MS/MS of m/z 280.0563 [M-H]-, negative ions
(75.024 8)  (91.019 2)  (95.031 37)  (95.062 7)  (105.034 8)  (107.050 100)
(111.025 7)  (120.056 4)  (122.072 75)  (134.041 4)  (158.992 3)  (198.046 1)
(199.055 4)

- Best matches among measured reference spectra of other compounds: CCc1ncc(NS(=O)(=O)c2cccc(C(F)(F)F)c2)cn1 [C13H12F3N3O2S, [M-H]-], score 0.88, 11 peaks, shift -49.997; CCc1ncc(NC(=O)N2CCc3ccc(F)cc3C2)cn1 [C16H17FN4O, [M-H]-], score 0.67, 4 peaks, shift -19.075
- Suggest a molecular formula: C12H12FN3O2S
- Which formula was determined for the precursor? C12H11FN3O2S-
- Major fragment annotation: 122.072 C6H8N3-; 120.056 C6H6N3-; 95.062 C5H7N2-; 95.031 C6H4F-; 75.024 C6H3-
- Tentative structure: CCc1ncc(NS(=O)(=O)c2cccc(F)c2)cn1
- Instrument: Bruker timsTOF Pro 2
- Which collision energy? 60 eV
- CCS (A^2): 159.7
